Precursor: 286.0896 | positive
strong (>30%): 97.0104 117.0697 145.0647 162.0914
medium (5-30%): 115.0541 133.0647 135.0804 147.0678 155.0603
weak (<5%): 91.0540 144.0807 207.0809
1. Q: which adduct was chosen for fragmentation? [M+H-H2O]+
2. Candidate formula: C16H17NO3S
3. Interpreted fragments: 162.0914 C10H12NO+; 147.0678 C9H9NO+; 145.0647 C10H9O+; 135.0804 C9H11O+; 133.0647 C9H9O+; 117.0697 C9H9+; 115.0541 C9H7+; 97.0104 C5H5S+
4. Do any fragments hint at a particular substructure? 91.0540 = benzyl/tropylium
5. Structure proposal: O=C(Cc1ccsc1)NCC(O)c1ccc2c(c1)CCO2
6. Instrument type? Orbitrap ID-X
7. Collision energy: NCE 60%
